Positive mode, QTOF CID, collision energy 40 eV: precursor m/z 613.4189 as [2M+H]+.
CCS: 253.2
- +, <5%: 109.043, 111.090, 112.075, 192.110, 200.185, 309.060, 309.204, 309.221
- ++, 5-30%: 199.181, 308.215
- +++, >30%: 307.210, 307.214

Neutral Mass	306.2056
Precursor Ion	C32H53N8O4+
Fragments	307.214 C16H27N4O2+, 199.181 C11H23N2O+
Formula	C16H26N4O2
Rdbe	6
Groups	amide; piperidine; imidazole
Smiles	Cc1nc(C(=O)N2CCC(C(=O)NC(C)C(C)C)CC2)c[nH]1
